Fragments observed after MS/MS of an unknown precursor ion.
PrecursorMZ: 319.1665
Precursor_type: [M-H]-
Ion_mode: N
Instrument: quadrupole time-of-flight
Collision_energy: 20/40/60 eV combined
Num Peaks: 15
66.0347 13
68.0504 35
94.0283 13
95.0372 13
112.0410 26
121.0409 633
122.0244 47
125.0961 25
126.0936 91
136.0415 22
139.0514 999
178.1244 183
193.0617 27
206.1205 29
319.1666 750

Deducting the [M-H]- adduct from the precursor gives 319.1665 + 1.0073 = 320.1738 Da.
26 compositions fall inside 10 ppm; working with C17H24N2O4 (+0.5 ppm; RDBE 7).
Assigned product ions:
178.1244 C11H16NO-, loss of C6H7NO3
139.0514 C6H7N2O2-, loss of C11H16O2
126.0936 C7H12NO-, loss of C10H11NO3
122.0244 C6H4NO2-, loss of C11H19NO2
121.0409 C6H5N2O-, loss of C11H18O3
These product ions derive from NC(=O)c1ccc(CNC(=O)C2CC(O)(C3CCCCC3)C2)o1, molecular formula C17H24N2O4.
